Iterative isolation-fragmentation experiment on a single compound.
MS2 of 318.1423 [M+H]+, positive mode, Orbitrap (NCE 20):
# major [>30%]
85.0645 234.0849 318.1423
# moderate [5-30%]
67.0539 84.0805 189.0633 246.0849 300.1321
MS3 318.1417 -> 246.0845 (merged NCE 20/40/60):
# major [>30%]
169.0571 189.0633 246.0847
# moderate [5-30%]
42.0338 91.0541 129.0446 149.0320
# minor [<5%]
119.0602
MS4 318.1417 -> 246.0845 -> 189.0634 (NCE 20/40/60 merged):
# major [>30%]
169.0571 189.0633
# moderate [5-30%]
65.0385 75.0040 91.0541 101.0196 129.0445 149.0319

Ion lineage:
C14H19F3N3O2+ -(C4H8O)-> C10H11F3N3O+ -(C2H3NO)-> C8H8F3N2+
Formula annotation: C14H18F3N3O2
Predicted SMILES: FC(F)(F)c1cc(C2CC2)n(CC(=O)NCC2CCCO2)n1
